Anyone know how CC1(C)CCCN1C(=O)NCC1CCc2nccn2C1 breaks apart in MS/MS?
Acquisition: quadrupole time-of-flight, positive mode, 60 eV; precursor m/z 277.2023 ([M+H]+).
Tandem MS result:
strong (>30%): 121.0766 [C7H9N2+] 178.0980 [C9H12N3O+]
medium (5-30%): 81.0451 [C4H5N2+] 82.0528 [C4H6N2+] 107.0608 [C6H7N2+] 119.0610 [C7H7N2+] 122.0840 [C7H10N2+] 135.0924 [C8H11N2+]
Ion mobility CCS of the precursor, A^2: 168.2
